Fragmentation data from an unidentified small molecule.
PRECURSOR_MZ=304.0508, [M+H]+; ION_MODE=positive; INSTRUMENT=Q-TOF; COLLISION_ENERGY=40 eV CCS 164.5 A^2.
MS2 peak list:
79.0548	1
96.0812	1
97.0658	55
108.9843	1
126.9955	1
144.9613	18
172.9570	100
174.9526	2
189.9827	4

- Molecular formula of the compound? C13H15Cl2NO3
- SMILES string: CC1OCCC1(O)CNC(=O)c1cc(Cl)ccc1Cl
